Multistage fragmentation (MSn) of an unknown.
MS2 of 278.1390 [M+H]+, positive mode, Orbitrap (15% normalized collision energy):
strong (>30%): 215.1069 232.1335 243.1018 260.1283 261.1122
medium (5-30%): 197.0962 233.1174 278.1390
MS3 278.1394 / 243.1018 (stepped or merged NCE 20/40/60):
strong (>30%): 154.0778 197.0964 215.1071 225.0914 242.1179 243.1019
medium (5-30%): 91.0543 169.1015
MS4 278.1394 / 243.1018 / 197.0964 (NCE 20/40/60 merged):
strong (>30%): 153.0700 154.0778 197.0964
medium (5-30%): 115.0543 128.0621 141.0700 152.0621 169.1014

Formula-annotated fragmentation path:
C15H20NO4+, minus H5NO gives C15H15O3+, minus CH2O2 gives C14H13O+
- Assigned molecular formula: C15H19NO4
- Write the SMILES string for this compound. O1C(=O)C2(CC(=O)C=C(C)C(N)=O)C3CCC1(C)C2C3
- Common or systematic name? Pinthunamide
